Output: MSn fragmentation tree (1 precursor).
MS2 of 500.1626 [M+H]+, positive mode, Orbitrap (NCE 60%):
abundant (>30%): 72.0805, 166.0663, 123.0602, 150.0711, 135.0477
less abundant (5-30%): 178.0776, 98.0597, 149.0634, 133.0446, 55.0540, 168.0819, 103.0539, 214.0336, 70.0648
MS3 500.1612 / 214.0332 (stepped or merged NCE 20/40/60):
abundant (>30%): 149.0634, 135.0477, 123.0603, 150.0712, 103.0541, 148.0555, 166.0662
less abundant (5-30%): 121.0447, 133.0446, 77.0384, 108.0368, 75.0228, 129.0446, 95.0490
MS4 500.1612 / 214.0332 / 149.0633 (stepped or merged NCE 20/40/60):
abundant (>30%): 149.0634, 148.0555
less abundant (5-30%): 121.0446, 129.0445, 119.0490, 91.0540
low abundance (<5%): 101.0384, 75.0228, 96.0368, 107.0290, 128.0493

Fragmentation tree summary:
C23H26F4N3O3S+, minus C14H17F3N2O gives C9H9FNO2S+, minus HO2S gives C9H8FN+
1. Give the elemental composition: C23H25F4N3O3S
2. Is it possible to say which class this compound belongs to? Organic acids and derivatives > Carboxylic acids and derivatives > Amino acids, peptides, and analogues
3. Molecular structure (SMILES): O=C(C(Cc1cccc(C(F)(F)F)c1)NS(=O)(=O)c1cc(F)c2c(c1)CCNC2)N1CCCC1
4. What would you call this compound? PFI-2
